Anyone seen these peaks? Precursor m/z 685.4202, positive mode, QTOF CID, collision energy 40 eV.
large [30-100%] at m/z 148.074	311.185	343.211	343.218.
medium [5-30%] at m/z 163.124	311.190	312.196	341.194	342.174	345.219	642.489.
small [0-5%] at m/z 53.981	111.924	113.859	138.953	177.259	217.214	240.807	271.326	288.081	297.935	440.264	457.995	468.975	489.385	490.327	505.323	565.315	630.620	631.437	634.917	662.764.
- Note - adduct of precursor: [2M+H]+
- Give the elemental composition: C19H26N4O2
- Groups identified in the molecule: amide; tertiary amine; aniline nitrogen; benzene ring
- Connectivity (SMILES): Cc1cc(CN2CCCN(C(=O)c3ccc(N(C)C)cc3)CC2)no1
